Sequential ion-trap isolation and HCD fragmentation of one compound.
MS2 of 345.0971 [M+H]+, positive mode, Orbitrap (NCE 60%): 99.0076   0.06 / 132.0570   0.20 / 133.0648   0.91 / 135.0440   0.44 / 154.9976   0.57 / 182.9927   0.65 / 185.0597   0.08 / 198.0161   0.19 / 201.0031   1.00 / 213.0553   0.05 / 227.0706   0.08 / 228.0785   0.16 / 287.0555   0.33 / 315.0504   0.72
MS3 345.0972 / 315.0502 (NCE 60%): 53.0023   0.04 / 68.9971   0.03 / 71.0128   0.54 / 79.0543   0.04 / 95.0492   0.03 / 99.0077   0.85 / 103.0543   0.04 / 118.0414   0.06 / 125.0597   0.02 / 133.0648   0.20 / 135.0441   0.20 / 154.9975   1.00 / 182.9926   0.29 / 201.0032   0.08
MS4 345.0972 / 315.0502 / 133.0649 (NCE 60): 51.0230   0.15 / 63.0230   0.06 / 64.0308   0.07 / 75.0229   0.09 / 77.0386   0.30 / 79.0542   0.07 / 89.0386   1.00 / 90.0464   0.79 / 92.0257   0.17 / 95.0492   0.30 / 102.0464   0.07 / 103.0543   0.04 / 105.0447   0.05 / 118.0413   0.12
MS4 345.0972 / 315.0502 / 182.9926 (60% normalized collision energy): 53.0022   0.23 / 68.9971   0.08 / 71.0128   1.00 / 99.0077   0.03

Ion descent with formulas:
C18H17O7+, minus C2H6 gives C16H11O7+
Formula: C18H16O7
Class: O-methylated flavonoids
Smiles: COc1ccc(-c2cc(=O)c3c(O)c(OC)c(O)c(OC)c3o2)cc1
Name: Nevadensin
Reported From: Mentha x piperita, Limnophila geoffrayi, among others
